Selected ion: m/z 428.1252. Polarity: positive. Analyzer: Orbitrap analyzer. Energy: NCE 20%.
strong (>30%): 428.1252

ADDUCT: [M+H]+
FORMULA: C19H20F3N3O3S
RDBE: 10
